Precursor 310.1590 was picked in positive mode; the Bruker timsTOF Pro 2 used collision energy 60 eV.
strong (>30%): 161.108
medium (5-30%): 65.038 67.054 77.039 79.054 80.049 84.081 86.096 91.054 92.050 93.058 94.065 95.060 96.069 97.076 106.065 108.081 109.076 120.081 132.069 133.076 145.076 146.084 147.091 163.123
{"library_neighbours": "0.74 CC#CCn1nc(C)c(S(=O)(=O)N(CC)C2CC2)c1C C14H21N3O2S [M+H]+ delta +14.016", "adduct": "[M+H]+", "candidate_formulas": "C15H23N3O2S (+2.0 ppm), C10H24ClN7S (+4.8 ppm), C13H22F3N3S (+9.9 ppm); 27 CHNOPSFCl formulas within 10 ppm", "formula": "C15H23N3O2S", "fragments": "161.108 C10H13N2+; 109.076 C6H9N2+; 94.065 C6H8N+; 84.081 C5H10N+; 65.038 C5H5+", "rdbe": "6", "smiles": "CC#CCCn1nc(C)c(S(=O)(=O)N2CCCCC2)c1C"}
